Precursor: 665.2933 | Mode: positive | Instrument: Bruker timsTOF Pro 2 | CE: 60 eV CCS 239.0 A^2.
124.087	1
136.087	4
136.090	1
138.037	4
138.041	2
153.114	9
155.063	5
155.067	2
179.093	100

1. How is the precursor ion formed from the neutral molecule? [2M+H]+
2. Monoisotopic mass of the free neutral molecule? 332.1419
3. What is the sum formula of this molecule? C15H20N6OS
4. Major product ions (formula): 179.093 C8H11N4O+; 155.063 C7H11N2S+; 153.114 C7H13N4+
5. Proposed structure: O=C(NCCc1nnc2n1CCC2)NCc1csc(C2CC2)n1
